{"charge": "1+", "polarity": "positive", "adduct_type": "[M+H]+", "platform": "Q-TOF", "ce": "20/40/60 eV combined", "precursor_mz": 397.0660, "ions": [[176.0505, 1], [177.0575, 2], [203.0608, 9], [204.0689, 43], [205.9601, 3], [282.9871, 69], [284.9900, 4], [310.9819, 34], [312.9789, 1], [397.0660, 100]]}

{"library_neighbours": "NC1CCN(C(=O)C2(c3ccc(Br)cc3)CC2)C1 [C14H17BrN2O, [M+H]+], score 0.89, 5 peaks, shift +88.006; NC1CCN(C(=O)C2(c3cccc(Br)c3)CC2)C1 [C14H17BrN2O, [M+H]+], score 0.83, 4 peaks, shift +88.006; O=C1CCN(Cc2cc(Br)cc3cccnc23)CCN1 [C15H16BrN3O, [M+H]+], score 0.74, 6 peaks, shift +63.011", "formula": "C19H17BrN4O", "smiles": "c1ccncc1-c1cc(C(=O)N2CCC(N)C2)c2cccc(Br)c2n1"}
